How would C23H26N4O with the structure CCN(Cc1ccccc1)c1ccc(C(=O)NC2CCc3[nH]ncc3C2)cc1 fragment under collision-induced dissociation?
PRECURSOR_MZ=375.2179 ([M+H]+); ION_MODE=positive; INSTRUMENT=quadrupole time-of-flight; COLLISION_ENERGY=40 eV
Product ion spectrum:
91.0549 981 C7H7+
94.0657 81 C6H8N+
120.0810 57 C8H10N+
121.0769 589 C7H9N2+
134.0970 48 C9H12N+
146.0604 99 C9H8NO+
148.0759 390 C9H10NO+
149.0733 96 C8H9N2O+
183.1045 295 C13H13N+
212.1436 164 C15H18N+
238.1230 999 C16H16NO+
255.1500 49 C16H19N2O+
CCS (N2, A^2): 203.3
